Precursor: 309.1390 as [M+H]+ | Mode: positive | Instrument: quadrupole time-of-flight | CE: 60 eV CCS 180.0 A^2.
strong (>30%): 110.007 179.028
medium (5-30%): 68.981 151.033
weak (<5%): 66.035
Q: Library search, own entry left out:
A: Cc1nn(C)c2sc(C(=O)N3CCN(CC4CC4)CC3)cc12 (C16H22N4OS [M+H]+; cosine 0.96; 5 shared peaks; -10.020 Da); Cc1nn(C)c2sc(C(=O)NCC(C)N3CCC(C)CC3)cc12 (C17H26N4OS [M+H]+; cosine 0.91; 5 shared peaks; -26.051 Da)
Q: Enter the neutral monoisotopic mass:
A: 308.1307
Q: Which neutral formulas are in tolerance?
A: C14H20N4O2S (+3.3 ppm), C8H20ClF3N6O (-7.1 ppm), C18H22ClFO (-8.4 ppm), C13H19F3N2O3 (-9.9 ppm); 36 CHNOPSFCl formulas within 10 ppm
Q: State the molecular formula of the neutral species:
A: C14H20N4O2S
Q: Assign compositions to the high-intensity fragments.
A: 179.028 C8H7N2OS+, 151.033 C7H7N2S+, 66.035 C4H4N+
Q: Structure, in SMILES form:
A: N1(CCO)CCN(C(=O)c2cc3c(C)nn(C)c3s2)CC1
Q: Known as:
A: 2-(4-{1,3-dimethyl-1H-thieno[2,3-c]pyrazole-5-carbonyl}piperazin-1-yl)ethan-1-ol
